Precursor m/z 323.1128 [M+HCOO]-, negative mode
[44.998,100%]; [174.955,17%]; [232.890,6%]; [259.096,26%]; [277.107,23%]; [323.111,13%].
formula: C15H18O5
class: Organoheterocyclic compounds > Benzopyrans
smiles: c1(C2OC(=O)C(O)C3=C(C)C(O)CCC32C)ccoc1
name: dictamdiol A
main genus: Dictamnus
instrument: Orbitrap ID-X
collision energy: 15% (normalized)
